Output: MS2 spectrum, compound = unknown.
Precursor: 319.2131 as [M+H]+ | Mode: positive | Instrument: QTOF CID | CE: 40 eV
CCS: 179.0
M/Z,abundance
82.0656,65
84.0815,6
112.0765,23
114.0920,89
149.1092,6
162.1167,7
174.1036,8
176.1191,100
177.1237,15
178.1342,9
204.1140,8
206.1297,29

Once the [M+H]+ adduct is accounted for, M = 319.2131 - 1.0073 = 318.2058 Da.
14 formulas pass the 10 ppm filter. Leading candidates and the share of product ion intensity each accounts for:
C17H26N4O2 +0.8 ppm, 96%
C15H31N2O3P -4.4 ppm, 71%
C10H23FN10O +5.6 ppm, 70%
C15H25F3N4 +8.5 ppm, 60%
C13H22N10 +9.2 ppm, 90%
A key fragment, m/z 112.0765, matches C6H10NO+ derived from C17H26N4O2 and has no counterpart in C13H22N10.
C17H26N4O2 (+0.8 ppm, RDBE 7) gives the best fit to the product ions.
Assign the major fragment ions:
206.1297 C11H16N3O+, loss of C6H11NO
204.1140 C11H14N3O+, loss of C6H13NO
178.1342 C10H16N3+, loss of C7H11NO2
176.1191 C10H14N3+, loss of C7H13NO2
174.1036 C10H12N3+, loss of C7H15NO2
162.1167 C10H14N2+, loss of C7H13N2O2
114.0920 C6H12NO+, loss of C11H15N3O
112.0765 C6H10NO+, loss of C11H17N3O
82.0656 C5H8N+, loss of C12H19N3O2
Substructure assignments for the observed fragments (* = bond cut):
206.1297 *C(=O)NCc1ccnc(N2CCCC2)c1
204.1140 *C(=O)NCc1ccnc(N2CCCC2)c1
178.1342 *NCc1ccnc(N2CCCC2)c1
176.1191 *NCc1ccnc(N2CCCC2)c1
Result: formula C17H26N4O2, SMILES COC1CC(C(=O)NCc2ccnc(N3CCCC3)c2)N(C)C1
Stereochemistry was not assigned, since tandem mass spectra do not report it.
